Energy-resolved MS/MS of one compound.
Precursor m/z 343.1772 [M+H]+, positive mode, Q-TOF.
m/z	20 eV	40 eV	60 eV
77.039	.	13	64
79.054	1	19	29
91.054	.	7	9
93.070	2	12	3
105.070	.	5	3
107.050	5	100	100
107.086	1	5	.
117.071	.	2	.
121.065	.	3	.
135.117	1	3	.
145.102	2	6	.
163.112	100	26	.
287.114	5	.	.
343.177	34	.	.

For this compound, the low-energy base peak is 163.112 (C11H15O+) and the high-energy base peak is 107.050 (C7H7O+).
Assign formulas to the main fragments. 163.112 C11H15O+, 107.050 C7H7O+, 93.070 C7H9+, 79.054 C6H7+, 77.039 C6H5+
What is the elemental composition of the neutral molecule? C18H22N4O3
Structure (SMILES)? CC(C)COc1cccc(Cn2cnc3c2c(=O)n(C)c(=O)n3C)c1
